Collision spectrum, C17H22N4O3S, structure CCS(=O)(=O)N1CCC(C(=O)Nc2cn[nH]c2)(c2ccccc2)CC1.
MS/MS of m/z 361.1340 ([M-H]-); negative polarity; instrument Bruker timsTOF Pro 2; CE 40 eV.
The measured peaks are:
93.0023 39
108.0208 100
252.1086 25
